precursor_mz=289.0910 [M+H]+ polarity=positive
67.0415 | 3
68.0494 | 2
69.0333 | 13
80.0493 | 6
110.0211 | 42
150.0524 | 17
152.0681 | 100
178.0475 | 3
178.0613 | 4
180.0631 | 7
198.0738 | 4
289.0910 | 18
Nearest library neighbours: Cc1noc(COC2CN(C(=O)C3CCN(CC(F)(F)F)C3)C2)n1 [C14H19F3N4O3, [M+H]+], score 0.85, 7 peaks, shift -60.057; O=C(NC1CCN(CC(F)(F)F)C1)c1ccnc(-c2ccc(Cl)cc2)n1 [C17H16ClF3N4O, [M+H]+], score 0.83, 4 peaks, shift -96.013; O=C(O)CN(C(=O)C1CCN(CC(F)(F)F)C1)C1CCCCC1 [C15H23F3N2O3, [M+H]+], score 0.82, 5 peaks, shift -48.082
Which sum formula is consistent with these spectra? C11H11F3N4O2
SMILES: FC(F)(F)CN1CCC(c2nc(-c3cocn3)no2)C1
Instrument: Orbitrap ID-X, MSn scans merged into one pseudo-MS2
Which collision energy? stepped or merged NCE 20/30/40/60
